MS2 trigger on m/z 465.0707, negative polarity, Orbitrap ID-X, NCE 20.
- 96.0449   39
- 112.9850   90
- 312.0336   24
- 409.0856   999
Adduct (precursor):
[M+Cl]-
Candidate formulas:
C21H17ClF2N4O2 (+1.1 ppm), C12H24FN6O4PS2 (-2.1 ppm), C27H17F3S (+2.3 ppm), C19H21F3N2O2S2 (+3.8 ppm); 148 CHNOPSFCl formulas within 5 ppm
Candidate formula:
C21H17ClF2N4O2
Can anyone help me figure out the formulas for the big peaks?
409.0856 C21H15ClFN4O2-, 96.0449 C5H6NO-
Predicted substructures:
amide; phenol; benzene ring; piperazine; pyrimidine; aryl fluoride; aryl chloride
SMILES:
C=CC(=O)N1CCN(c2ncnc3c(F)c(-c4c(O)cccc4F)c(Cl)cc23)CC1
